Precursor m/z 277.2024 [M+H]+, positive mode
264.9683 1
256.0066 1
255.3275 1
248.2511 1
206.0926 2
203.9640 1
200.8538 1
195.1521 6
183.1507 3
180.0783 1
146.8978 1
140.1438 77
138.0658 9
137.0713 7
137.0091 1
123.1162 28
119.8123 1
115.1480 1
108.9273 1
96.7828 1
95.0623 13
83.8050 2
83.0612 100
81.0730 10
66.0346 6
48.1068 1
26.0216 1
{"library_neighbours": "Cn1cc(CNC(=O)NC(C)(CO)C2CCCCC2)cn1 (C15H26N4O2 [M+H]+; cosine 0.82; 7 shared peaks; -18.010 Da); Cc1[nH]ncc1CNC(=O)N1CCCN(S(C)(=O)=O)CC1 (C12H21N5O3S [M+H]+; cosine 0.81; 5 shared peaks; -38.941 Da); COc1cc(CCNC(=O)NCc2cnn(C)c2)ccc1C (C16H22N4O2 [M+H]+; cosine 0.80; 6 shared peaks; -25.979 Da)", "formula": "C15H24N4O", "groups": "urea, pyrazole", "smiles": "Cc1n[nH]cc1CNC(=O)NC1CC1C1CCCCC1", "instrument": "Bruker timsTOF Pro 2", "collision_energy": "stepped 20/40/60 eV", "ccs": "166.0"}
